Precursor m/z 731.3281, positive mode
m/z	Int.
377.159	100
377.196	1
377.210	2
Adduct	[2M+Na]+
Neutral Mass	354.1692
Formula	C19H22N4O3
Precursor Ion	C38H44N8NaO6+
Instrument	Bruker timsTOF Pro 2
Collision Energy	20 eV
Ccs	268.2
